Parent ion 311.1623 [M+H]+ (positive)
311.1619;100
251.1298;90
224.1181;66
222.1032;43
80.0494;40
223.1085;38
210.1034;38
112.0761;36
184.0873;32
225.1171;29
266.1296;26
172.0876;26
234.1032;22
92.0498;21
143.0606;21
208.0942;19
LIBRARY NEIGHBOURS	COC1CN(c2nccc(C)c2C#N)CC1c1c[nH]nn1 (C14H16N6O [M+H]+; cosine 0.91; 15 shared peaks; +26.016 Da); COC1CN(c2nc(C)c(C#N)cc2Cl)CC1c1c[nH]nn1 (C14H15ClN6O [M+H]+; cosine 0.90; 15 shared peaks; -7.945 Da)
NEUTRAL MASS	310.1542
CANDIDATE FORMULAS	C14H27ClO5 (+1.0 ppm), C13H27O6P (+1.6 ppm), C16H18N6O (+2.6 ppm), C15H23ClN4O (-3.3 ppm); 33 CHNOPSFCl formulas within 10 ppm
FORMULA	C16H18N6O
SMILES	COC1CN(c2nc3c(cc2C#N)CCC3)CC1c1c[nH]nn1
INSTRUMENT	Bruker timsTOF Pro 2
COLLISION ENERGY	20/40/60 eV combined
CCS	172.8
